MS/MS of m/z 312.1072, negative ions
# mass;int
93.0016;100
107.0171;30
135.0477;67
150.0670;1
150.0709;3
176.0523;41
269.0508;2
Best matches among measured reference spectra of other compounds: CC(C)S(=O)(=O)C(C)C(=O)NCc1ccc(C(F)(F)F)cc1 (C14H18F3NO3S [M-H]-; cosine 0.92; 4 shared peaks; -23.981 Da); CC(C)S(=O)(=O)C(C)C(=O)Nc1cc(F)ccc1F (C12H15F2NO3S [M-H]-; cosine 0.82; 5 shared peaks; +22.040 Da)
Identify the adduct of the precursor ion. [M-H]-
What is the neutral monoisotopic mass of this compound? 313.1148
Neutral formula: C15H20FNO3S
Fragment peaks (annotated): 176.0523 C10H7FNO-, 135.0477 C5H11O2S-, 107.0171 C3H7O2S-, 93.0016 C2H5O2S-
Canonical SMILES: CC(C)S(=O)(=O)C(C)C(=O)NC1CC1c1cccc(F)c1
Which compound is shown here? N-[2-(3-fluorophenyl)cyclopropyl]-2-(propane-2-sulfonyl)propanamide
Instrument: Bruker timsTOF Pro 2
Energy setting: 20 eV
CCS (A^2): 185.0
